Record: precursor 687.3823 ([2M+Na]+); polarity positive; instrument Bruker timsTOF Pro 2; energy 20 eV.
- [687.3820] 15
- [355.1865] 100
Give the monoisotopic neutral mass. 332.1961. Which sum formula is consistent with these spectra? C16H24N6O2.
